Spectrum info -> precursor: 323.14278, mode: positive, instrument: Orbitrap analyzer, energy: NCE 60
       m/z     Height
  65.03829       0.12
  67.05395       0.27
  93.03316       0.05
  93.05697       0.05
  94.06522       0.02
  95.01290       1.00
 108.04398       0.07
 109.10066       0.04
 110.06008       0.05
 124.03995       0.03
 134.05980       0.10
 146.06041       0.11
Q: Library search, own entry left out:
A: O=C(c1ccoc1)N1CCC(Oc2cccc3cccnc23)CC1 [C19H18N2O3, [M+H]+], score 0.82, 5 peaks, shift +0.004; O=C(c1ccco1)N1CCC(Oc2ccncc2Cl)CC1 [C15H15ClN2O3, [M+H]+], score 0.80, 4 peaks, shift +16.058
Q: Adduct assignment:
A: [M+H]+
Q: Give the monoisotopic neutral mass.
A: 322.1351
Q: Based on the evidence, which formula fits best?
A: C16H22N2O3S
Q: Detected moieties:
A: amide, sulfonamide, benzene ring
Q: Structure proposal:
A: C12CCC(C1)C(CNS(=O)(=O)c1ccc(NC(C)=O)cc1)C2
